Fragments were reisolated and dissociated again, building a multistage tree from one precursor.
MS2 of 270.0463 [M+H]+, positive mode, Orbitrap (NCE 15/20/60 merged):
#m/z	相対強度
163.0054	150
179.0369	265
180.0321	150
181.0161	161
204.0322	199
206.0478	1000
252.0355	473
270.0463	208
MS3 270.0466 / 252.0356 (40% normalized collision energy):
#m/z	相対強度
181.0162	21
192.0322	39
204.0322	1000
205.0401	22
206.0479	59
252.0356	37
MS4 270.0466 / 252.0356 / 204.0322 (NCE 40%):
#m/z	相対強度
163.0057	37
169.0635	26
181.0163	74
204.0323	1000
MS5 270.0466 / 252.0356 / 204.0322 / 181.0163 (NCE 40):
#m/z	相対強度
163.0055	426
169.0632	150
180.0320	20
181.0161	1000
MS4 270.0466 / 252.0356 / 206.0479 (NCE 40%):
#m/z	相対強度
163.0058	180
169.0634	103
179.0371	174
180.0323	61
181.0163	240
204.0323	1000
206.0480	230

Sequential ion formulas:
C11H13ClN3OS+, minus H2O gives C11H11ClN3S+, minus CH4S gives C10H7ClN3+
C11H13ClN3OS+, minus H2O gives C11H11ClN3S+, minus CH2S gives C10H9ClN3+
1. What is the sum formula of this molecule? C11H12ClN3OS
2. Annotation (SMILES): C[S+]([O-])CCNc1ccc2cc(Cl)cnc2n1
